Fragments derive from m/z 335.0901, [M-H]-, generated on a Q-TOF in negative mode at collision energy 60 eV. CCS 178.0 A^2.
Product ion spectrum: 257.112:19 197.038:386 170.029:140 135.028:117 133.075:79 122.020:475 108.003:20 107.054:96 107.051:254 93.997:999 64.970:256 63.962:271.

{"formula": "C16H20N2O2S2", "groups": "secondary amine; sulfonamide; thioether; benzene ring", "name": "N-methyl-3-[({[4-(methylsulfanyl)phenyl]methyl}amino)methyl]benzene-1-sulfonamide", "smiles": "CNS(=O)(=O)c1cccc(CNCc2ccc(SC)cc2)c1"}
